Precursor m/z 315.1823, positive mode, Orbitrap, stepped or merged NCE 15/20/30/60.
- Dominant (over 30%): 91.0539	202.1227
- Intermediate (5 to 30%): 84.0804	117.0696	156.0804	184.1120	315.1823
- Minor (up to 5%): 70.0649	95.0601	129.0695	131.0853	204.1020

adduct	[M+H]+
neutral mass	314.1743
precursor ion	C17H23N4O2+
fragments	202.1227 C13H16NO+; 184.1120 C13H14N+; 156.0804 C11H10N+; 131.0853 C10H11+; 129.0695 C10H9+; 117.0696 C9H9+; 91.0539 C7H7+; 84.0804 C5H10N+
diagnostic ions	91.0539 = benzyl/tropylium, 84.0804 = tetrahydropyridinium (piperidine type)
formula	C17H22N4O2
rdbe	9
groups	urea, benzene ring, piperidine
smiles	Cc1noc(CNC(=O)N2CCCCC2Cc2ccccc2)n1
